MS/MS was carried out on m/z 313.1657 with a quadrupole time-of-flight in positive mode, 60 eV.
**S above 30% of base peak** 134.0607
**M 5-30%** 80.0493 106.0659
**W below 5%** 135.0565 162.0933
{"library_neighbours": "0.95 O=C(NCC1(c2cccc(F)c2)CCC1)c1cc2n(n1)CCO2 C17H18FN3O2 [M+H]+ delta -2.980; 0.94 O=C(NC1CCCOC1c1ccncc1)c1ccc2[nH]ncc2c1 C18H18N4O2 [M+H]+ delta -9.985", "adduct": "[M+H]+", "formula": "C17H20N4O2", "smiles": "Cc1cncc(NC(=O)NC2CCCOC2c2ccncc2)c1"}
